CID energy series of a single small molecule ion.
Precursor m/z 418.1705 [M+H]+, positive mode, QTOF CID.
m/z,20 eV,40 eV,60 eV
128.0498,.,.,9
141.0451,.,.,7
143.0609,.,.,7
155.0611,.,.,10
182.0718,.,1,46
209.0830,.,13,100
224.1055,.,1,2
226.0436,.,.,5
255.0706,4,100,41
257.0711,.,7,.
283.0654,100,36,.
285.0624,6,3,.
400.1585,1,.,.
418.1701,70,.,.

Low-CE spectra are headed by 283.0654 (C14H11N4OS+); high-CE spectra are headed by 209.0830 (C12H9N4+).
Which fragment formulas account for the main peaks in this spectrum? 283.0654 C14H11N4OS+; 255.0706 C13H11N4S+; 209.0830 C12H9N4+
Elemental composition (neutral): C23H23N5OS
Output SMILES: Cc1cc(C)c(NC(=O)CSc2nc(C)nc3c2cnn3-c2ccccc2)c(C)c1
